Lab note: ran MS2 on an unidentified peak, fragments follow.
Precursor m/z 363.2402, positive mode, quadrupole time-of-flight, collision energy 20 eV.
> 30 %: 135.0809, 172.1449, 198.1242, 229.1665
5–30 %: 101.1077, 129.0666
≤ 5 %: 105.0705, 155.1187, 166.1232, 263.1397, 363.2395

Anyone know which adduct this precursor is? [M+H]+
Formula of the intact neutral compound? C19H30N4O3
Which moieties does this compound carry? amide, methoxy, tertiary amine, urea, benzene ring, piperazine
Predicted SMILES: COc1ccccc1C(C)N(C)C(=O)NCCC(=O)N1CCN(C)CC1
